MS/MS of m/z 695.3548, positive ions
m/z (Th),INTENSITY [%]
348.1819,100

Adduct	[2M+H]+
Formula	C19H25NO5
Fragments	348.1819 C19H26NO5+
Instrument	Bruker timsTOF Pro 2
Collision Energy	20 eV
Ccs	256.9
